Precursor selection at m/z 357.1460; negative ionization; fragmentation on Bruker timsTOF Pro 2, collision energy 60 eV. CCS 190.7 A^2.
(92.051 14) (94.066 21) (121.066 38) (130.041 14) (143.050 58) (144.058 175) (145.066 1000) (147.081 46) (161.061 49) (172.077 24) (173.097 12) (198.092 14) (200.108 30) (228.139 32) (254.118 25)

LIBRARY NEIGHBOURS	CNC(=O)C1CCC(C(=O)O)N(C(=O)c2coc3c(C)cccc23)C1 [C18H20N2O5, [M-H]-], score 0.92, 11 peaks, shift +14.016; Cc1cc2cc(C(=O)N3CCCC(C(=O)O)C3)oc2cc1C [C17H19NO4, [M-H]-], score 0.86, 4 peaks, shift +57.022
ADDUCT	[M-H]-
FORMULA	C19H22N2O5
SMILES	CNC(=O)C1CCC(C(=O)O)N(C(=O)c2coc3cc(C)c(C)cc23)C1
